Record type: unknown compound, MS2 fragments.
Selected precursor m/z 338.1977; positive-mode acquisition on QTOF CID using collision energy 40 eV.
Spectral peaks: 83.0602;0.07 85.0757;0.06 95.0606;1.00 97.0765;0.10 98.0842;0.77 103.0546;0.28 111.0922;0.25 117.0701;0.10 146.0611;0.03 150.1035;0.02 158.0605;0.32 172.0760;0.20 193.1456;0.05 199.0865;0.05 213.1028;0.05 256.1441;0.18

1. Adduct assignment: [M+H]+
2. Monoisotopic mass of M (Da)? 337.1903
3. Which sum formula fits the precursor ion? C19H24N5O+
4. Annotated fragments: 172.0760 C11H10NO+, 158.0605 C10H8NO+, 111.0922 C6H11N2+, 98.0842 C5H10N2+, 95.0606 C5H7N2+
5. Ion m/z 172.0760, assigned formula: C11H10NO+
6. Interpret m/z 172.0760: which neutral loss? C8H14N4
7. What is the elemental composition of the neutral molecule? C19H23N5O
8. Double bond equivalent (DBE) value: 11
9. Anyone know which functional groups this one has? tertiary amine, benzene ring, piperazine, imidazole
10. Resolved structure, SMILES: Cn1ccnc1CN1CCN(Cc2ncc(-c3ccccc3)o2)CC1
